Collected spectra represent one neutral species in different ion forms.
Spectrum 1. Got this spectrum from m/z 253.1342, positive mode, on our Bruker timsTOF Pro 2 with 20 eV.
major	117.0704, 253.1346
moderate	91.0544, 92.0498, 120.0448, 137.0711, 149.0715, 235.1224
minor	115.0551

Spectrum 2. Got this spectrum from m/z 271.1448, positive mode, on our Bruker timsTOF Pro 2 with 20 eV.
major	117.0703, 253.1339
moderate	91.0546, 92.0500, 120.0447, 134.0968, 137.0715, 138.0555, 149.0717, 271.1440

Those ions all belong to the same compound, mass 270.1375 from 253.1342 as [M+H-H2O]+, 270.1375 from 271.1448 as [M+H]+.
Q: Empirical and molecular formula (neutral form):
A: C16H18N2O2
Q: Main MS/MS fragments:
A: from the [M+H-H2O]+ precursor, 149.0715 C8H9N2O+, 137.0711 C7H9N2O+, 120.0448 C7H6NO+, 117.0704 C9H9+, 92.0498 C6H6N+
Q: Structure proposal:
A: Cc1cccc(C(=O)NCC(O)Cc2ccccc2)n1
